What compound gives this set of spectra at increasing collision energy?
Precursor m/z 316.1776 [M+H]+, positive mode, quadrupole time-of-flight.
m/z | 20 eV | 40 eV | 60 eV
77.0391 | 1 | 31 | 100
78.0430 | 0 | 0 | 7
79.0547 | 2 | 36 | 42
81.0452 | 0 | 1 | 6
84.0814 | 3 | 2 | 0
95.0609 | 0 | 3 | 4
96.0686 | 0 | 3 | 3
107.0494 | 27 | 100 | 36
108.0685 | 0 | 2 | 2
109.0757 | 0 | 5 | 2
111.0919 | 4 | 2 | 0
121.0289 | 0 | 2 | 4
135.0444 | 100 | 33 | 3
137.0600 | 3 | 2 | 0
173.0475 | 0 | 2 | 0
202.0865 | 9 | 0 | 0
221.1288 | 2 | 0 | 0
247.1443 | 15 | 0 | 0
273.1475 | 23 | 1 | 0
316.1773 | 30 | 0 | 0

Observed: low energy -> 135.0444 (C8H7O2+) base peak; high energy -> 77.0391 (C6H5+) base peak.
Formula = C16H21N5O2
Smiles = CN(C)C1CN(C(=O)c2ccoc2C2CC2)CC1n1ccnn1
